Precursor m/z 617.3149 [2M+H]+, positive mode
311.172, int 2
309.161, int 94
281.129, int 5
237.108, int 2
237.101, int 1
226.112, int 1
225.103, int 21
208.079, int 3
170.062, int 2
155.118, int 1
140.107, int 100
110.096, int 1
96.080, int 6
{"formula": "C16H21FN2O3", "fragments": "309.161 C16H22FN2O3+, 225.103 C11H14FN2O2+, 140.107 C8H14NO+, 96.080 C6H10N+", "smiles": "O=C(COc1ccccc1F)N1CC(NC2CCOCC2)C1", "instrument": "Bruker timsTOF Pro 2", "collision_energy": "40 eV", "ccs": "246.1"}
